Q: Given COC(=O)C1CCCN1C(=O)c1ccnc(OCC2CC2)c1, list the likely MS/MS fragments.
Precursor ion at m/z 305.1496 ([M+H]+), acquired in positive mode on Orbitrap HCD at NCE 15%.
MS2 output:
strong (>30%): 251.1030 305.1500
medium (5-30%): 245.1288 191.0817 176.0707
weak (<5%): 219.0767 55.0542 273.1240
